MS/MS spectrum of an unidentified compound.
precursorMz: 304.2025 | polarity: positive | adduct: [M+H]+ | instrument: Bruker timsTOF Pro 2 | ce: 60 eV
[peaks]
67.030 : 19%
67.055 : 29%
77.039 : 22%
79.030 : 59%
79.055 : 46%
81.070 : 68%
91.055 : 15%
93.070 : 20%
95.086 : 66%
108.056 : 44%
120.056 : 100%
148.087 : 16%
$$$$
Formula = C17H25N3O2
Smiles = n1c(C(=O)OC)cc(C)nc1N1CCCCC1C1CCCC1
Name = methyl 2-(2-cyclopentylpiperidin-1-yl)-6-methylpyrimidine-4-carboxylate
